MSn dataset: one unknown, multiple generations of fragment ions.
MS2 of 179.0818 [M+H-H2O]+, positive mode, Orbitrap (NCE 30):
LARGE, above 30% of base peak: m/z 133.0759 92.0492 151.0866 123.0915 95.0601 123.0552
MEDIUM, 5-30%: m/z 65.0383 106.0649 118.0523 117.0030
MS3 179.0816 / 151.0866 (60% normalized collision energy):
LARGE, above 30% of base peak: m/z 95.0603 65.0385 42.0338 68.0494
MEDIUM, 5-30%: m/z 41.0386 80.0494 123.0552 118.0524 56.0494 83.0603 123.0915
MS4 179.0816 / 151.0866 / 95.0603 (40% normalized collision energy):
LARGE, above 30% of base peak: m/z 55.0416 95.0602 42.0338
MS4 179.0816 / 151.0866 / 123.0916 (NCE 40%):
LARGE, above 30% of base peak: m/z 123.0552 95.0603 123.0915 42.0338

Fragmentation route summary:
C9H11N2O2+, minus CO gives C8H11N2O+, minus C3H4O gives C5H7N2+
C9H11N2O2+, minus CO gives C8H11N2O+, minus CO gives C7H11N2+
What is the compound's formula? C9H12N2O3. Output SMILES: Cn1cc(C(=O)O)c(C2CCOC2)n1.
